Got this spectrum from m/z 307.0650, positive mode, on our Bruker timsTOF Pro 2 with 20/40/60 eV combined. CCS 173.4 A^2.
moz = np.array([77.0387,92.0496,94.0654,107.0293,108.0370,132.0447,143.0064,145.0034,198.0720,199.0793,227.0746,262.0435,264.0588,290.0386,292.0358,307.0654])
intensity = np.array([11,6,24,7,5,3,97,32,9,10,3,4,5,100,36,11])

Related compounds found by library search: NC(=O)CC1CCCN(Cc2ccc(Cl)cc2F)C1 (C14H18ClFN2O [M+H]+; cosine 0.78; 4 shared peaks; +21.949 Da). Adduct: [M+H]+. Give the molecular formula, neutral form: C15H12ClFN2O2. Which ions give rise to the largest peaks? 290.0386 C15H10ClFNO2+; 143.0064 C7H5ClF+; 94.0654 C6H8N+. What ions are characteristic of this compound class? 77.0387 = phenyl. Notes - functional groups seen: amide, benzene ring, aryl fluoride, aryl chloride. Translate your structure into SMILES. NC(=O)c1cccc(NC(=O)Cc2c(F)cccc2Cl)c1. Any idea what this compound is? 3-[2-(2-chloro-6-fluorophenyl)acetamido]benzamide.
